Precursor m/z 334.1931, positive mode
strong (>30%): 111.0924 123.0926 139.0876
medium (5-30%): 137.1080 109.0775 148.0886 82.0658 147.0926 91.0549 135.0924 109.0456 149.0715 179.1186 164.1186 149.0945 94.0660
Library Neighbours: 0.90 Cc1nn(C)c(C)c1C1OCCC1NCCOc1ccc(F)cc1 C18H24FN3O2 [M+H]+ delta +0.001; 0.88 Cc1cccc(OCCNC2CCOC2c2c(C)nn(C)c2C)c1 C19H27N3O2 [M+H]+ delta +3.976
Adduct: [M+H]+
Neutral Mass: 333.1853
Candidate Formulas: C18H24FN3O2 (+1.7 ppm), C13H24F5N3O (+5.6 ppm), C16H32NO2PS (-9.9 ppm); 27 CHNOPSFCl formulas within 10 ppm
Formula: C18H24FN3O2
Fragments: 164.1186 C9H14N3+, 149.0715 C8H9N2O+, 111.0924 C6H11N2+, 109.0456 C7H6F+, 82.0658 C5H8N+
Diagnostic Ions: 109.0456 = fluorobenzyl
Smiles: Cc1nn(C)c(C)c1C1OCCC1NCCOc1ccccc1F
Name: (2R,3S)-N-[2-(2-fluorophenoxy)ethyl]-2-(1,3,5-trimethyl-1H-pyrazol-4-yl)oxolan-3-amine
Instrument: Bruker timsTOF Pro 2
Collision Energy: 60 eV
Ccs: 169.2
